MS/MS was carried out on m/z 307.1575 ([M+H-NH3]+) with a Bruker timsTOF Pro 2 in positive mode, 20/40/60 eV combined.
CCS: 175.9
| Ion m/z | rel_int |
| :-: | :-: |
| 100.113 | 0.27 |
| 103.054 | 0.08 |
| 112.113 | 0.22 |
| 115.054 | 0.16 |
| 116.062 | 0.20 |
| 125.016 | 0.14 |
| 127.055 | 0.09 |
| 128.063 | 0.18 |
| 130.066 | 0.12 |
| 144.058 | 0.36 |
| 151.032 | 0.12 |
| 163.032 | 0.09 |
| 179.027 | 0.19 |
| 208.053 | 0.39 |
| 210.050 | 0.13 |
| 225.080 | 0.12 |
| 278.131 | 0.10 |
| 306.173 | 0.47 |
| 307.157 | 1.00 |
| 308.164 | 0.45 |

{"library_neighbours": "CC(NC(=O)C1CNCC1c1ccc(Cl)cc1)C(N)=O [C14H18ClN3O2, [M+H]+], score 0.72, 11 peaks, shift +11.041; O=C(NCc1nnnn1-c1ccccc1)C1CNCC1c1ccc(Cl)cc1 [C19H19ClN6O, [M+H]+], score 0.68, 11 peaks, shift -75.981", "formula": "C17H26ClN3O", "fragments": "208.053 C11H11ClNO+, 179.027 C10H8ClO+, 116.062 C9H8+, 112.113 C7H14N+, 100.113 C6H14N+", "smiles": "c1cc(Cl)ccc1C1CNCC1C(=O)NCC(N)(CC)CC"}
